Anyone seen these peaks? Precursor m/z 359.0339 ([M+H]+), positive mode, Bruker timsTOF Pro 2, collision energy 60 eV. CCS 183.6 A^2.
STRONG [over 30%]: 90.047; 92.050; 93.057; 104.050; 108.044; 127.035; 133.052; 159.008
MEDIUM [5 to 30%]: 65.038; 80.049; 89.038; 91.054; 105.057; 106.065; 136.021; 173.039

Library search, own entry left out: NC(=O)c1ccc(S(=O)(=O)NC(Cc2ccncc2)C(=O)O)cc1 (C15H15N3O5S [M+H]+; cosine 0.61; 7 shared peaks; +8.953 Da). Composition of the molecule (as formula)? C14H12F2N2O3S2. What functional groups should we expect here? amide, sulfonamide, thioether, benzene ring, aryl fluoride. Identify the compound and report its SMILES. NS(=O)(=O)c1ccc(NC(=O)CSc2ccc(F)cc2F)cc1. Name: 2-[(2,4-difluorophenyl)sulfanyl]-N-(4-sulfamoylphenyl)acetamide.
